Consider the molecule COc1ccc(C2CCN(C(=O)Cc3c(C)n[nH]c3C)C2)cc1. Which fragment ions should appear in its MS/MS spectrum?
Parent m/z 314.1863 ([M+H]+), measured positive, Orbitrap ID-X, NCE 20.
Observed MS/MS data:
strong (>30%): 314.186 [C18H24N3O2+]
medium (5-30%): 109.076 [C6H9N2+] 178.123 [C11H16NO+]
weak (<5%): 161.096 [C11H13O+]
